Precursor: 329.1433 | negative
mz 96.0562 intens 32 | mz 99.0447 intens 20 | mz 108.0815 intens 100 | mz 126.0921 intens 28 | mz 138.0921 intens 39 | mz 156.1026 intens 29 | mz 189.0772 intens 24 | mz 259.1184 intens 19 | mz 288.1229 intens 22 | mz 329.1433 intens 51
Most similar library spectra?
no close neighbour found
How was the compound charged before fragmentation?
[M-H]-
Formula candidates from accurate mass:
C14H20F2N4O3 (+0.7 ppm), C17H28ClO2P (-2.9 ppm), C9H24ClFN8S (-3.5 ppm); 25 CHNOPSFCl formulas within 5 ppm
Formula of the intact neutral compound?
C14H20F2N4O3
Fragment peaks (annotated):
156.1026 C8H14NO2-; 138.0921 C8H12NO-; 126.0921 C7H12NO-; 108.0815 C7H10N-; 99.0447 C5H7O2-; 96.0562 C4H6N3-
Compound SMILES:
Cn1ncc(NC(=O)N2CCOC(C3CCCO3)C2)c1C(F)F
Instrument:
Orbitrap ID-X
CE:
30% (normalized)
